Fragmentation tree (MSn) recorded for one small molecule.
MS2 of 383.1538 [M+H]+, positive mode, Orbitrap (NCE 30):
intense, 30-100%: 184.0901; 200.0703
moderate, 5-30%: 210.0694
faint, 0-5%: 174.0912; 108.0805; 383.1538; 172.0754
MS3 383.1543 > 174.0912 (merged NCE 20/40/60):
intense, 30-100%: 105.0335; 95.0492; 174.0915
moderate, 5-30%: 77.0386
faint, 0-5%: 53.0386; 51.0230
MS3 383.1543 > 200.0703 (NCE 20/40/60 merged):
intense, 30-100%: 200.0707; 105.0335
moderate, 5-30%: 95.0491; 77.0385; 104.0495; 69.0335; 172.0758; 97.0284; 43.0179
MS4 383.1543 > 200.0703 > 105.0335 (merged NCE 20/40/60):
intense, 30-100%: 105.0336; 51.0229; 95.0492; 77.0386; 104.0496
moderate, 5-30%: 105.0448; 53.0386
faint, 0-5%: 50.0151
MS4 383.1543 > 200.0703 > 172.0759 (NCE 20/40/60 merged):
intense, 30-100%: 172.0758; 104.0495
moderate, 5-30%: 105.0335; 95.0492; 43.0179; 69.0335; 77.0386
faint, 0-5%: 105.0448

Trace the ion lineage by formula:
C20H23N4O2S+ -(C9H11N3OS)-> C11H12NO+
C20H23N4O2S+ -(C8H13N3S)-> C12H10NO2+ -(CO)-> C11H10NO+
Based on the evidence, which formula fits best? C20H22N4O2S. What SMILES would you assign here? Cc1oc(-c2ccccc2)nc1CC(=O)Nc1ncc(C2CCNCC2)s1.
